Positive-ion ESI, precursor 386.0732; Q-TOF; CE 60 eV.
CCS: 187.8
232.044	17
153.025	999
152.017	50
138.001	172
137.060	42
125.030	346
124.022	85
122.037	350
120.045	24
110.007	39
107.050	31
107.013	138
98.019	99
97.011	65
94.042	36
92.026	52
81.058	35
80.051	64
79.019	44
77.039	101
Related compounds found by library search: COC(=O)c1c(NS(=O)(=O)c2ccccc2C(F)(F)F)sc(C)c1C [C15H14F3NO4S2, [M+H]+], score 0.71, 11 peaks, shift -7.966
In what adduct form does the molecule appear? [M+H]+
So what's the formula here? C16H19NO6S2
Substructure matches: ester; methoxy; sulfonamide; benzene ring; thiophene
Which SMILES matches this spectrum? COC(=O)c1c(NS(=O)(=O)c2cc(OC)cc(OC)c2)sc(C)c1C
